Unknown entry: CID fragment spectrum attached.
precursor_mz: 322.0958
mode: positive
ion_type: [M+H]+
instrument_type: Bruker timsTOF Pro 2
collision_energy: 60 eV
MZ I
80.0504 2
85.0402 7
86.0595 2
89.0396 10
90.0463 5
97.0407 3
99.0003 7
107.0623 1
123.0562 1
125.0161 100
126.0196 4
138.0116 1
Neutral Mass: 321.0880
Precursor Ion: C15H17ClN3O3+
Formula: C15H16ClN3O3
Rdbe: 9
Groups: amide; benzene ring; pyrazole; aryl chloride
Smiles: c1(Cl)cccc(CC(=O)NC2COCC2Oc2cn[nH]c2)c1
